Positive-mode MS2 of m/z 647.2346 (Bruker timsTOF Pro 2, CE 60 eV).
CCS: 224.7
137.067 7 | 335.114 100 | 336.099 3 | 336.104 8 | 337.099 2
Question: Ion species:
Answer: [2M+Na]+
Question: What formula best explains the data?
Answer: C16H16N4O3
Question: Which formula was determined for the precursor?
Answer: C32H32N8NaO6+
Question: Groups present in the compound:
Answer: amide; benzene ring; pyrrolidine
Question: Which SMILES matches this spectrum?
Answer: C1CCC(c2ccc(N)nn2)N1C(=O)c1ccc2c(c1)OCO2
Question: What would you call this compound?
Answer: 6-[1-(1,3-dioxaindane-5-carbonyl)pyrrolidin-2-yl]pyridazin-3-amine
